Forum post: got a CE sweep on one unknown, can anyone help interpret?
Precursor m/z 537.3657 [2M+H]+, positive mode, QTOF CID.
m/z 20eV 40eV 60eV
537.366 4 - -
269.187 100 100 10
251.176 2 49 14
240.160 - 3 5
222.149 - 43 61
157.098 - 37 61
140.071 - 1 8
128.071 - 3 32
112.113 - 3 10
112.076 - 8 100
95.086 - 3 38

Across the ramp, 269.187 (C14H25N2O3+) is the base peak at the low end and 112.076 (C6H10NO+) at the high end.
Question: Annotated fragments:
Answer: 269.187 C14H25N2O3+; 251.176 C14H23N2O2+; 222.149 C13H20NO2+; 157.098 C7H13N2O2+; 128.071 C6H10NO2+; 112.076 C6H10NO+; 95.086 C7H11+
Question: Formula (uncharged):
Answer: C14H24N2O3
Question: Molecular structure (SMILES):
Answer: CC1(C(=O)NCC2(CO)CCCC2)CCC(=O)NC1
